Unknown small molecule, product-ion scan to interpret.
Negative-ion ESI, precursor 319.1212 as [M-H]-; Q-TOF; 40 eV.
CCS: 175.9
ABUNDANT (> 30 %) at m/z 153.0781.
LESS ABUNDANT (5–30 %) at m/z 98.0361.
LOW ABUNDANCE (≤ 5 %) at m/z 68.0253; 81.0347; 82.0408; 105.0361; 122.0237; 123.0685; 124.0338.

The [M-H]- assignment implies a neutral mass of 319.1212 + 1.0073 = 320.1285 Da.
Formula: C15H17FN4O3, 0.0 ppm, RDBE 9 (one of 51 candidates at 10 ppm).
Subformula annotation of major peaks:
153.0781 C6H9N4O-, loss of C9H7FO2
98.0361 C3H4N3O-, loss of C12H12FNO2
68.0253 C2H2N3-, loss of C13H14FNO3
The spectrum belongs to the C15H17FN4O3 compound COc1ccc(F)cc1CC(=O)NC1CCOC1c1ncn[nH]1.
